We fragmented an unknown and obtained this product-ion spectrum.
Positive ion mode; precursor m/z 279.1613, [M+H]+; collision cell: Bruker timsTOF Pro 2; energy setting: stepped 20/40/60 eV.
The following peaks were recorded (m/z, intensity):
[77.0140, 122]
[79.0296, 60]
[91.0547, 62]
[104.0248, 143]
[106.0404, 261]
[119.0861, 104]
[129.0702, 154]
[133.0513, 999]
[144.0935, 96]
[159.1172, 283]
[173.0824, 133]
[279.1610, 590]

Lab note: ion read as [M+H]+, so M = 279.1613 - 1.0073 = 278.1540 Da.
At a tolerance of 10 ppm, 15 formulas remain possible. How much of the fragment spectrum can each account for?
C14H19FN4O -1.0 ppm, 100%
C17H18N4 +3.2 ppm, 100%
C7H16F2N10 +4.6 ppm, 37%
C14H22N4S -9.0 ppm, 100%
Fragment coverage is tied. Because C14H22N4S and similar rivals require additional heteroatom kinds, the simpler C17H18N4 is chosen (+3.2 ppm; RDBE 11).
MS2 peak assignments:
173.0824 C9H9N4+, loss of C8H10
159.1172 C12H15+, loss of C5H4N4
144.0935 C11H12+, loss of C6H7N4
133.0513 C6H5N4+, loss of C11H14
129.0702 C10H9+, loss of C7H10N4
119.0861 C9H11+, loss of C8H8N4
106.0404 C5H4N3+, loss of C12H15N
104.0248 C5H2N3+, loss of C12H17N
77.0140 C4HN2+, loss of C13H18N2
Answer: 5-[3-(2,4-dimethylphenyl)pyrrolidin-1-yl]pyrazine-2-carbonitrile; C17H18N4; Cc1ccc(C2CCN(c3cnc(C#N)cn3)C2)c(C)c1
